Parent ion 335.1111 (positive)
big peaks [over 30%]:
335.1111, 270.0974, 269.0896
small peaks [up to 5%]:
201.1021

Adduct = [M+H]+
Neutral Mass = 334.1041
Formula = C16H13F3N4O
Groups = nitrile; benzene ring; pyrazole; trifluoromethyl
Name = BQU57
Smiles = O1C(N)=C(C#N)C(c2ccc(C(F)(F)F)cc2)c2c(C)nn(C)c21
Instrument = Orbitrap ID-X
Collision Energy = 20% (normalized)
